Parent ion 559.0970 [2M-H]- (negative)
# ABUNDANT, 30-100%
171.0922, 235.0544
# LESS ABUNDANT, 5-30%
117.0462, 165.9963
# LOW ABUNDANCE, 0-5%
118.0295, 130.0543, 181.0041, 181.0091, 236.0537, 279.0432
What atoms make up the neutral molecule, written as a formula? C12H12N2O4S. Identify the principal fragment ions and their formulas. 235.0544 C11H11N2O2S-, 165.9963 C7H4NO2S-. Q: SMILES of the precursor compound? N#Cc1ccc(S(=O)(=O)N2CCC(C(=O)O)C2)cc1. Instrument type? Bruker timsTOF Pro 2. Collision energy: 60 eV. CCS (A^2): 212.6.
